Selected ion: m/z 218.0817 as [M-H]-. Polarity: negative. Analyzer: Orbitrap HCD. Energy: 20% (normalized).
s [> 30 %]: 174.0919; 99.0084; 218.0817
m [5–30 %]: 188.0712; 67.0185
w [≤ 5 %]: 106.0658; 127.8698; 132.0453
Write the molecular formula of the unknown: C12H13NO3
Which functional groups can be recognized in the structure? carboxylic acid; lactam; benzene ring
Structure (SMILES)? Cc1ccccc1N1CC(C(=O)O)CC1=O
